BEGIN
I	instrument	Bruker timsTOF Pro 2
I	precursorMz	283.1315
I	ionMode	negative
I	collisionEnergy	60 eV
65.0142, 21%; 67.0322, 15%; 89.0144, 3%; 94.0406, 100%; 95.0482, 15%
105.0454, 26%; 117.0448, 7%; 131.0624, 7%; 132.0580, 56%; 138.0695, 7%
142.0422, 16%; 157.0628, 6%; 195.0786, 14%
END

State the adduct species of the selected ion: [M-H]-
Which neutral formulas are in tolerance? C14H16N6O (+0.8 ppm), C12H21N4O2P (-5.1 ppm), C8H18F2N6O3 (-7.3 ppm), C18H20O3 (-8.7 ppm), C9H22FN4O3P (-9.1 ppm); 25 CHNOPSFCl formulas within 10 ppm
Which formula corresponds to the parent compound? C14H16N6O
Composition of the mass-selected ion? C14H15N6O-
Assign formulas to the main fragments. 142.0422 C8H4N3-, 132.0580 C7H6N3-, 105.0454 C6H5N2-, 94.0406 C4H4N3-, 65.0142 C3HN2-
Can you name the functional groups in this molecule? methoxy; nitrile; pyridine; pyrrolidine
Translate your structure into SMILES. COC1CN(c2nccc(C)c2C#N)CC1c1c[nH]nn1
